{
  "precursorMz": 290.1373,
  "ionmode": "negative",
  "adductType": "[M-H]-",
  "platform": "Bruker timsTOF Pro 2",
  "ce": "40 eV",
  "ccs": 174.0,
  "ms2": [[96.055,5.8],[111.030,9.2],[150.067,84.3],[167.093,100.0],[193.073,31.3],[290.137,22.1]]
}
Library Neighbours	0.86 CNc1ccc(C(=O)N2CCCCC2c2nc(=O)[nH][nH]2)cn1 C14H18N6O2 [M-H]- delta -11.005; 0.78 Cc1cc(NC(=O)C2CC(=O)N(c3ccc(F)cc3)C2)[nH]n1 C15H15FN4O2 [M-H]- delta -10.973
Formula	C12H17N7O2
Fragments	193.073 C8H9N4O2-, 167.093 C7H11N4O-, 150.067 C7H8N3O-
Smiles	CCn1ncc(C(=O)N2CCCCC2c2nc(=O)[nH][nH]2)n1
